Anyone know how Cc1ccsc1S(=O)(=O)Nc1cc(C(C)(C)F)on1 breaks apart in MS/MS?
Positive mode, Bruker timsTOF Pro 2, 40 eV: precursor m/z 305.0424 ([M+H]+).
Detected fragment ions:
strong (>30%): 160.973 [C5H5O2S2+] 113.006 97.011 [C5H5S+] 85.011 [C4H5S+]
medium (5-30%): 187.018 [C6H7N2O3S+] 123.056 [C6H7N2O+] 80.050 [C5H6N+]
weak (<5%): 124.064 [C6H8N2O+] 114.967 [C4H3S2+] 108.045 94.066 68.014 [C3H2NO+]
